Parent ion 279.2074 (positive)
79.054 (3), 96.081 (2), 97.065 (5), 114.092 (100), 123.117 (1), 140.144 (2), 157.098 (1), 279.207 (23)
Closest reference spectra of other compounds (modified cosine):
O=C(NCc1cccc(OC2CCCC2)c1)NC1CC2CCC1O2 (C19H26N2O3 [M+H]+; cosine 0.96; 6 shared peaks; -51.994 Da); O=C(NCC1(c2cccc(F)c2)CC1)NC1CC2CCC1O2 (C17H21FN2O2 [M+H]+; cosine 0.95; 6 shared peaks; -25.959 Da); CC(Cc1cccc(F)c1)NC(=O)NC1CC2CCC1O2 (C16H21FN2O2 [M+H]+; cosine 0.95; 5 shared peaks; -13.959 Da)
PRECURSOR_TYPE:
[M+H]+
Exact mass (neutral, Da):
278.1994
Assigned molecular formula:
C16H26N2O2
What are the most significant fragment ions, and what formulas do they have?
114.092 C6H12NO+; 97.065 C6H9O+
Proposed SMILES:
O=C(NC1CCCC(C2CC2)C1)NC1CC2CCC1O2
Which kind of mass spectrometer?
Bruker timsTOF Pro 2
CE:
20 eV
Collision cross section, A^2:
171.4
